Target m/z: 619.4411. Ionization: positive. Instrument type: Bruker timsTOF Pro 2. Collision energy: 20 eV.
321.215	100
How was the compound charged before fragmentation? [2M+Na]+. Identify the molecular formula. C16H30N2O3. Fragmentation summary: 321.215 C16H30N2NaO3+.
